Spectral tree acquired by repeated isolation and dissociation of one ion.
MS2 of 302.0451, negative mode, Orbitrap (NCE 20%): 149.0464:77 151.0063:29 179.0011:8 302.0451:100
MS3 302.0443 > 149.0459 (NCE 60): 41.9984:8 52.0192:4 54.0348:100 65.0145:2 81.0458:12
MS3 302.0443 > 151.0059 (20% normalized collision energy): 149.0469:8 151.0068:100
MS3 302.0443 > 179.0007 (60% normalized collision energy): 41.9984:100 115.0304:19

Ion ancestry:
C13H9ClN5O2- -(C6H5N3O2)-> C7H4ClN2-
C13H9ClN5O2- -(C5H5N3O)-> C8H4ClN2O-
Adduct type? [M-H]-. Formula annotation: C13H10ClN5O2. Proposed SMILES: Cn1nccc1C(=O)Nc1nnc(-c2ccccc2Cl)o1.
